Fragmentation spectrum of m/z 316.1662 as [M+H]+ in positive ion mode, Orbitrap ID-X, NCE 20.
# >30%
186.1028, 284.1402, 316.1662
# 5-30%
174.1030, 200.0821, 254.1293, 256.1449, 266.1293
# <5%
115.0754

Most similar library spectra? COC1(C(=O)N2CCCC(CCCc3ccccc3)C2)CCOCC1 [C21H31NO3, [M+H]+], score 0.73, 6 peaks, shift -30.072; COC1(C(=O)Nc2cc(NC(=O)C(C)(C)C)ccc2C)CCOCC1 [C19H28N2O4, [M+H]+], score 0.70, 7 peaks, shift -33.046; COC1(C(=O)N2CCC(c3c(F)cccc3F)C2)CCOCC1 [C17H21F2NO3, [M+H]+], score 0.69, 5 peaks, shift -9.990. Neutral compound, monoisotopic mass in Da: 315.1583. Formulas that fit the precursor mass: C12H24F3N3OS (-0.9 ppm), C17H21N3O3 (+2.0 ppm), C13H25F3NO2P (+4.5 ppm), C12H22ClN7O (+4.7 ppm); 16 CHNOPSFCl formulas within 5 ppm. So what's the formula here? C17H21N3O3. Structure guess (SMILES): COC1(C(=O)Nc2cc(C)n(-c3ccccc3)n2)CCOCC1.
